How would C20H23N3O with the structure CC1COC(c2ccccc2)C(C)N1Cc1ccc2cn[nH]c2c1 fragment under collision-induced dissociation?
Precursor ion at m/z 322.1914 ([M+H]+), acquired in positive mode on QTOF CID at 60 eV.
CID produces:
77.039 24
102.047 4
103.055 11
104.051 11
105.047 2
115.055 3
117.070 4
131.061 100
134.097 3
CCS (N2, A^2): 180.5
